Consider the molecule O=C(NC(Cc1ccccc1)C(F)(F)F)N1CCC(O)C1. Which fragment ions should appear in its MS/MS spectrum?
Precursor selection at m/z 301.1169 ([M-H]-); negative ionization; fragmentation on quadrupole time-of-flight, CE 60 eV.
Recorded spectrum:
68.9953 617
84.0466 66
86.0594 70
116.0498 268
116.0528 46
118.0662 999
128.0499 131
128.0532 53
Ion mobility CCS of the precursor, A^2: 162.9
